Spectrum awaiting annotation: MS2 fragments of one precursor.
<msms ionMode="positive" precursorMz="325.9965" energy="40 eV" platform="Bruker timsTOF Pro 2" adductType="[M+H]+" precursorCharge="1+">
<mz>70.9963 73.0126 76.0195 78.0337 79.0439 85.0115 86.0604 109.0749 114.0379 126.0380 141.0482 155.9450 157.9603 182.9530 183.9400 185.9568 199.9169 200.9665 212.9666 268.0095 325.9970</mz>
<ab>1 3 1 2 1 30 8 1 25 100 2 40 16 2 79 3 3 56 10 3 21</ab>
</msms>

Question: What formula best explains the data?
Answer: C12H12BrN3OS
Question: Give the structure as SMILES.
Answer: c1c(Br)cncc1C(=O)NCc1sc(C)nc1C
